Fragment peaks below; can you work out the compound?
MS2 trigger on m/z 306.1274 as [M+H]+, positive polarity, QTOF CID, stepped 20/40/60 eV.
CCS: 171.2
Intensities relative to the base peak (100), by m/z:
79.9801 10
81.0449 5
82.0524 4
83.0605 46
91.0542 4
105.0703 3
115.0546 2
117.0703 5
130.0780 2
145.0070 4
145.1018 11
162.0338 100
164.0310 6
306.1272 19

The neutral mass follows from [M+H]+ as 306.1274 - 1.0073 = 305.1201 Da.
Searched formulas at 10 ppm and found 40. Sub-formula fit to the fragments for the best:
C13H13F2N7 +0.2 ppm, 93%
C15H19N3O2S +1.1 ppm, 100%
C12H20FN3O3S -2.7 ppm, 99%
C10H14F3N7O -3.5 ppm, 90%
Looks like C15H19N3O2S is the answer: fragments fit, +1.1 ppm, RDBE 8.
Given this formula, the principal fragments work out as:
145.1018 C11H13+, loss of C4H7N3O2S
145.0070 C4H5N2O2S+, loss of C11H15N
117.0703 C9H9+, loss of C6H11N3O2S
91.0542 C7H7+, loss of C8H13N3O2S; benzyl/tropylium
83.0605 C4H7N2+, loss of C11H13NO2S
82.0524 C4H6N2+, loss of C11H14NO2S
81.0449 C4H5N2+, loss of C11H15NO2S
79.9801 H2NO2S+, loss of C15H18N2
Answer: N-(3,3-dimethyl-2,3-dihydro-1H-inden-1-yl)-1-methyl-1H-pyrazole-4-sulfonamide; C15H19N3O2S; Cn1cc(S(=O)(=O)NC2CC(C)(C)c3ccccc32)cn1
